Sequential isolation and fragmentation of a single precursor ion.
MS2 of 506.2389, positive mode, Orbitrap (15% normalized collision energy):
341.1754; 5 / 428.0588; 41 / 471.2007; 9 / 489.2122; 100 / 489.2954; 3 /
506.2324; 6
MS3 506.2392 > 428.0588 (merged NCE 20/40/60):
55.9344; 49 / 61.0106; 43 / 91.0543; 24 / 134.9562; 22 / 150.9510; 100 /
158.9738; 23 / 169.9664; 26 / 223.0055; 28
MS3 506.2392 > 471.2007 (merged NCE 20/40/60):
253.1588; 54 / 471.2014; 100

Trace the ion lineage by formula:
C26H36NO9+ -(H5NO)-> C26H31O8+
1. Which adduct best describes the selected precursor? [M+NH4]+
2. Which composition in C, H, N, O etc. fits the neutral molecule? C26H32O9
3. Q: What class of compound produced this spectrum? Steroid lactones
4. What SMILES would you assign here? C=C1CC2(O)C3(C)CCC(=O)C(C)(C)C3=C(O)C(=O)C2(C)C2C(=O)OC(C)(C(=O)OC)C(=O)C12C
5. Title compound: Terretonin
